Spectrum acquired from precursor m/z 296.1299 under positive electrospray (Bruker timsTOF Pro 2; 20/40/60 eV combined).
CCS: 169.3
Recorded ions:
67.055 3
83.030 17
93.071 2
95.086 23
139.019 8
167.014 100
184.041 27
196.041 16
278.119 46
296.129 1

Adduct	[M+H]+
Neutral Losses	H2O (water) to 278.119
Formula	C15H18FNO4
Smiles	O=C(O)c1ccc(C(=O)NCC2CCCCC2O)c(F)c1
